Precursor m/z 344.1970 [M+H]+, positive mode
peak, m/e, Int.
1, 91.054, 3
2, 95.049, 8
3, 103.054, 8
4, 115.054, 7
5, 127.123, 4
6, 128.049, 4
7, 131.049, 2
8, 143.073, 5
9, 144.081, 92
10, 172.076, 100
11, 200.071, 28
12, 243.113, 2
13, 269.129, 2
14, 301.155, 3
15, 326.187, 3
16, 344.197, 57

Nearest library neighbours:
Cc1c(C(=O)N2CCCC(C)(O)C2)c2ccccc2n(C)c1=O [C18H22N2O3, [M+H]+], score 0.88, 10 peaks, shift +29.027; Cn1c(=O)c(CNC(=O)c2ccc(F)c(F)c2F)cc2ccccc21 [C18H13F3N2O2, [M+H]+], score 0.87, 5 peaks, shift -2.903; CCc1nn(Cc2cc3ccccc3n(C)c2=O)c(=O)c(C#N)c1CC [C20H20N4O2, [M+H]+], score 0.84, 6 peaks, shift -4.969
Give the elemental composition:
C19H25N3O3
Identify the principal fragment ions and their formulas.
200.071 C12H10NO2+, 172.076 C11H10NO+, 144.081 C10H10N+, 143.073 C10H9N+, 95.049 C6H7O+
What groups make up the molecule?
amide, alcohol, tertiary amine, benzene ring, pyridine, piperazine
Structural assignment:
Cc1c(C(=O)N2CCN(CC(C)O)CC2)c2ccccc2n(C)c1=O
Instrument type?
Orbitrap ID-X, MSn scans merged into one pseudo-MS2
CE:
merged NCE 20/30/40/45/60
